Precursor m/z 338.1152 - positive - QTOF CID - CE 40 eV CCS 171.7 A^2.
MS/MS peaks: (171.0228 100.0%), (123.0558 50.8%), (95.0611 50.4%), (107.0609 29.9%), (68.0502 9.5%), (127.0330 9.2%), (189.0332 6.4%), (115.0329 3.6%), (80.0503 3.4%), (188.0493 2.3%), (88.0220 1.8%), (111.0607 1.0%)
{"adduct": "[M+H]+", "candidate_formulas": "C9H20N7O3PS (-2.0 ppm), C13H18F3N3O2S (+2.2 ppm), C10H19N5O6S (+6.9 ppm); 71 CHNOPSFCl formulas within 10 ppm", "formula": "C13H18F3N3O2S", "fragments": "171.0228 C6H7N2O2S+, 115.0329 C4H7N2S+", "smiles": "O=S(=O)(NC1(C(F)(F)F)CCCCC1)c1cnc2n1CCC2"}
